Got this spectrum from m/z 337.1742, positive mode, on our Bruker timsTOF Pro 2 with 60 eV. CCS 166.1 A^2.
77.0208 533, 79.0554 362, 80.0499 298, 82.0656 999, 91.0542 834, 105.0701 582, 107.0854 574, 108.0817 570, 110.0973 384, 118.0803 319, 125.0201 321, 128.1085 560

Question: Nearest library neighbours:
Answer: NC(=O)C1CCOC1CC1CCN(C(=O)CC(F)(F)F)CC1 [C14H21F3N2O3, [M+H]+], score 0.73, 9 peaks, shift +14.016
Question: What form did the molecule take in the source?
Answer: [M+H]+
Question: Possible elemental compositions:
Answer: C16H27F2O3P (+1.0 ppm), C15H23F3N2O3 (+2.5 ppm), C21H24N2S (+2.7 ppm), C13H23ClF2N6 (+8.5 ppm); 43 CHNOPSFCl formulas within 10 ppm
Question: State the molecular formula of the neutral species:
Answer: C15H23F3N2O3
Question: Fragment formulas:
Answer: 128.1085 C7H14NO+; 107.0854 C8H11+; 105.0701 C8H9+; 91.0542 C7H7+; 82.0656 C5H8N+
Question: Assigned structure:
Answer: NC(=O)C1CCOC1CC1CCN(C(=O)CCC(F)(F)F)CC1
